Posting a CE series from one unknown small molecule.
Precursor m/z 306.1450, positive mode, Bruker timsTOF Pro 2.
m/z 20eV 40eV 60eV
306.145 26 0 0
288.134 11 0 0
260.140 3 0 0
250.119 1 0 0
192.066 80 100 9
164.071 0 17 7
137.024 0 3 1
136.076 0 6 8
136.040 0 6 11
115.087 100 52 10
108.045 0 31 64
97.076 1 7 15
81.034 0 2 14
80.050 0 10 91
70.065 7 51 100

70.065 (C4H8N+) becomes the base peak at high energy, while 115.087 (C5H11N2O+) holds that role at low energy.
Adduct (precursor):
[M+H]+
Which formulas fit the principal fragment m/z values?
288.134 C15H18N3O3+, 192.066 C10H10NO3+, 164.071 C9H10NO2+, 136.040 C7H6NO2+, 115.087 C5H11N2O+, 108.045 C6H6NO+, 97.076 C5H9N2+, 81.034 C5H5O+
What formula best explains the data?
C15H19N3O4
What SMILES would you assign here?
CCC(=O)Nc1ccc(O)c(C(=O)NC2CCCNC2=O)c1
